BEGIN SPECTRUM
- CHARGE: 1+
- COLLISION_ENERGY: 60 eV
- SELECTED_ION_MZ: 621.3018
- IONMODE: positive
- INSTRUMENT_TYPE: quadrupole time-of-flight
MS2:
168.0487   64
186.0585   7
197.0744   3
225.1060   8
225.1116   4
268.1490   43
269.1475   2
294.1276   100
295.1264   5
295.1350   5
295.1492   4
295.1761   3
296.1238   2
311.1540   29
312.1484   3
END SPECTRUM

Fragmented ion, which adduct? [2M+H]+
Neutral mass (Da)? 310.1463
Formula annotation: C14H22N4O2S
Looking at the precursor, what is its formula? C28H45N8O4S2+
Best-matching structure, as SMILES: CC(C)(C)c1nc(C(=O)N2CCCN(C(N)=O)CC2)cs1
Which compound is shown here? 4-(2-tert-butyl-1,3-thiazole-4-carbonyl)-1,4-diazepane-1-carboxamide
